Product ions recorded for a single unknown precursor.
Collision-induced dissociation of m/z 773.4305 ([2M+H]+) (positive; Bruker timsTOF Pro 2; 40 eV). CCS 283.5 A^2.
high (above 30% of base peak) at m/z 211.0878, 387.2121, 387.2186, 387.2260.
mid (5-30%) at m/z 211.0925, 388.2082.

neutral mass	386.2107
precursor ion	C48H53N8O2+
fragments	387.2186 C24H27N4O+; 211.0878 C13H11N2O+
formula	C24H26N4O
rdbe	14
groups	amide; tertiary amine; nitrile; benzene ring; indole; piperazine
smiles	c1ccc2c(c1)c(C(=O)N1CCN(Cc3ccccc3)CC1)cn2CCCC#N
